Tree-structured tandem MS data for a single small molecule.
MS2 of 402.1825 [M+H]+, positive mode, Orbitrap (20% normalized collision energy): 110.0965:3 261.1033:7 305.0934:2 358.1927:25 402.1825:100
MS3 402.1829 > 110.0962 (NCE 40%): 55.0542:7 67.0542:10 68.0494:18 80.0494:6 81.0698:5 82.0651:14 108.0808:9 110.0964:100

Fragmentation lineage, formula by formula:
C21H25FN3O4+ -(C14H13FN2O4)-> C7H12N+
- Neutral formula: C21H24FN3O4
- Structural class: Quinoline carboxylic acids
- Putative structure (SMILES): O=c1c(C(=O)O)cn(C2CC2)c2c(OC)c(N3CC4CCCNC4C3)c(F)cc12
- Name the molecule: Moxifloxacin
